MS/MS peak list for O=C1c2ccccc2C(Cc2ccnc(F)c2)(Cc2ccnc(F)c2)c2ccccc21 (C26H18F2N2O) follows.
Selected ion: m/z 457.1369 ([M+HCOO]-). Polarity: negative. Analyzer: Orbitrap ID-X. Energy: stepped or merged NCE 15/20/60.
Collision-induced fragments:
peak 44.9977 / 1.00 | peak 110.0406 / 0.12 = C6H5FN- | peak 411.1293 / 0.08
